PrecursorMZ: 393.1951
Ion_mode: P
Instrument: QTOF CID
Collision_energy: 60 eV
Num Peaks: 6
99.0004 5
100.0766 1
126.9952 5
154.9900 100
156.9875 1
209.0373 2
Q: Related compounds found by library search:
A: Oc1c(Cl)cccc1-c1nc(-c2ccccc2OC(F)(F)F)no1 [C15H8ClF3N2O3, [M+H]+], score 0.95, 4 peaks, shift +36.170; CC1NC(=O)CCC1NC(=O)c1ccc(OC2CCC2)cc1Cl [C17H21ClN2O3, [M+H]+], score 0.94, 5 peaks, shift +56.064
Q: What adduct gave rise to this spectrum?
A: [M+H]+
Q: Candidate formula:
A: C21H29ClN2O3
Q: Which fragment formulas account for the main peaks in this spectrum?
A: 154.9900 C7H4ClO2+; 126.9952 C6H4ClO+; 99.0004 C5H4Cl+
Q: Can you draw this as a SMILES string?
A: O=C(c1ccc(OC2CCC2)cc1Cl)N1CCCC(CN2CCOCC2)C1
